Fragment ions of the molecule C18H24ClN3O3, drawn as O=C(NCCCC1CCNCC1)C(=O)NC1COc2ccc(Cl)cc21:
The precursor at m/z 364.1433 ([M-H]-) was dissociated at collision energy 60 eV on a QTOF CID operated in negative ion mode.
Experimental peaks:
peakList <- data.frame(mz = c(105.0332, 126.9964, 140.0035, 141.0115, 151.9904, 153.0129, 168.0232),
  intensity = c(4.1, 100.0, 6.0, 9.2, 6.5, 9.7, 20.1))
CCS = 191.1
